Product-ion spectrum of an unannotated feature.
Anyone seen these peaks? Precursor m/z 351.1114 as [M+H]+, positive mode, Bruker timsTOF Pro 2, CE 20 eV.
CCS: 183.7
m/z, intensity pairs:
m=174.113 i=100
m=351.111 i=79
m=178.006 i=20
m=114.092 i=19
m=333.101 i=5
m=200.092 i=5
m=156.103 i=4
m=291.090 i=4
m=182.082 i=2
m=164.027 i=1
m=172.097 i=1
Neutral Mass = 350.1033
Precursor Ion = C17H20ClN2O4+
Fragments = 178.006 C9H5ClNO+, 174.113 C8H16NO3+, 114.092 C6H12NO+
Formula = C17H19ClN2O4
Rdbe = 9
Groups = carboxylic acid, amide, benzene ring, indole, aryl chloride
Name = 3-[1-(6-chloro-1H-indol-2-yl)-N-[(oxolan-2-yl)methyl]formamido]propanoic acid
Smiles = O=C(O)CCN(CC1CCCO1)C(=O)c1cc2ccc(Cl)cc2[nH]1
